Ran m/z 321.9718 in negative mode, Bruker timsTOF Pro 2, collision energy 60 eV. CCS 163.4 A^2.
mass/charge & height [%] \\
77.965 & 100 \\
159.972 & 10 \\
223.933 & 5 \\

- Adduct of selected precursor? [M-H]-
- Candidate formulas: C11H11Cl2NO4S (+1.5 ppm), C12H7Cl2N5S (-2.6 ppm), C9H10Cl2F3NO2S (+9.1 ppm), C8H4F3N5O2S2 (+10.0 ppm); 78 CHNOPSFCl formulas within 10 ppm
- Elemental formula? C11H11Cl2NO4S
- Main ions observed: 223.933 C6H4Cl2NO2S-, 77.965 NO2S-
- Loss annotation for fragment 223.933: C5H6O2
- Rings/DBs: 6
- Which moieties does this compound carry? carboxylic acid, sulfonamide, benzene ring, aryl chloride
- Structure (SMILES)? O=C(O)C1CC(NS(=O)(=O)c2cccc(Cl)c2Cl)C1
